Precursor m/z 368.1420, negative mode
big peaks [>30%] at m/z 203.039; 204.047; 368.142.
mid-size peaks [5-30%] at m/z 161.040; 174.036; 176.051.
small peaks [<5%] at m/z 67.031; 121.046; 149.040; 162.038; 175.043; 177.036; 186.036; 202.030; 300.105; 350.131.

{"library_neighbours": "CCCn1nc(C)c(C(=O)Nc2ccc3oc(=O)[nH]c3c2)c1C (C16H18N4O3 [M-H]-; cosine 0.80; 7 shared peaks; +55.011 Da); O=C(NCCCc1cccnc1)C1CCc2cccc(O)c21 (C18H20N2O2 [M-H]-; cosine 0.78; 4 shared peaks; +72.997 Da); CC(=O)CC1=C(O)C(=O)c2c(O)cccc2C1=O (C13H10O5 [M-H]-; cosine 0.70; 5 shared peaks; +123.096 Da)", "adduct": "[M-H]-", "candidate_formulas": "C11H22F2N7O3P (+0.8 ppm), C20H20FN3O3 (+1.1 ppm), C15H20F5N3O2 (+4.6 ppm); 79 CHNOPSFCl formulas within 10 ppm", "formula": "C20H20FN3O3", "smiles": "O=C(NC1CC(Cn2ccnc2)CC1O)c1cc(F)ccc1-c1ccoc1", "name": "rac-5-fluoro-2-(furan-3-yl)-N-[(1R,2R)-2-hydroxy-4-[(1H-imidazol-1-yl)methyl]cyclopentyl]benzamide", "instrument": "Bruker timsTOF Pro 2", "collision_energy": "20/40/60 eV combined", "ccs": "188.9"}
